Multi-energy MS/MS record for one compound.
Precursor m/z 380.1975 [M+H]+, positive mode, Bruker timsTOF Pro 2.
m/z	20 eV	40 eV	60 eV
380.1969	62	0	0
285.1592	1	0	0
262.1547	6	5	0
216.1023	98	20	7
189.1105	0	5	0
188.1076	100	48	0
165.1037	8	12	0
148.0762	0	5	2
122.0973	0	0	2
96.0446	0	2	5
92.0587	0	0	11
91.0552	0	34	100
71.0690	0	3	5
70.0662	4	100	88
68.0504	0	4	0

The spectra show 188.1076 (C12H14NO+) as the strongest signal at low energy, with 91.0552 (C7H7+) taking its place at high energy.
Question: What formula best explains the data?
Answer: C22H25N3O3
Question: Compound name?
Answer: 2-phenyl-1-{2-[3-(pyridin-2-yloxy)pyrrolidine-1-carbonyl]pyrrolidin-1-yl}ethan-1-one
Question: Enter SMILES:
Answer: O=C(C1CCCN1C(=O)Cc1ccccc1)N1CCC(Oc2ccccn2)C1
